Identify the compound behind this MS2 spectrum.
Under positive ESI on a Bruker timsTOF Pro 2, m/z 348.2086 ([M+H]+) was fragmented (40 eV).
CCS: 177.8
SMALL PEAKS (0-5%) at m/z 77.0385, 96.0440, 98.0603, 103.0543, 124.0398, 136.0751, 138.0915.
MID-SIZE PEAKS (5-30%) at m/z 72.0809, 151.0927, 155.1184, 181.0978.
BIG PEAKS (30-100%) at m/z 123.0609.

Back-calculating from [M+H]+, 348.2086 - 1.0073 yields a neutral mass of 347.2013 Da.
Formula: C19H26FN3O2, +1.2 ppm, RDBE 8 (one of 28 candidates at 10 ppm).
Which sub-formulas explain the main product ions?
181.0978 C9H13N2O2+, loss of C10H14FN
155.1184 C8H15N2O+, loss of C11H12FNO
151.0927 C10H12F+, loss of C9H15N3O2
123.0609 C8H8F+, loss of C11H19N3O2
98.0603 C5H8NO+, loss of C14H19FN2O
72.0809 C4H10N+, loss of C15H17FN2O2
Fragment-to-structure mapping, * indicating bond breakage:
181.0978 *C(=O)NCC1CC(=O)N(C2CC2)C1
155.1184 *NCC1CC(=O)N(C2CC2)C1
151.0927 *C(CC)c1ccc(C)c(F)c1
123.0609 *C(*)c1ccc(C)c(F)c1
These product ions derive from CCC(NC(=O)NCC1CC(=O)N(C2CC2)C1)c1ccc(C)c(F)c1, molecular formula C19H26FN3O2.
